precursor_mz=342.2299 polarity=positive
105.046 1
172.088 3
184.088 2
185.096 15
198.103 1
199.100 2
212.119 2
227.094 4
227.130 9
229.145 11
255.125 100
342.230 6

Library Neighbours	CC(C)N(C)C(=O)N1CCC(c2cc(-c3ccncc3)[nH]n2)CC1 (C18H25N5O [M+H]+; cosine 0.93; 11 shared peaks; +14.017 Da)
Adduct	[M+H]+
Neutral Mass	341.2216
Formula	C19H27N5O
Precursor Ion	C19H28N5O+
Fragments	255.125 C14H15N4O+; 229.145 C13H17N4+; 227.130 C13H15N4+; 227.094 C12H11N4O+
Smiles	CCN(C(=O)N1CCC(c2cc(-c3ccncc3)[nH]n2)CC1)C(C)C
Instrument	Bruker timsTOF Pro 2
Collision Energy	40 eV
Ccs	193.0
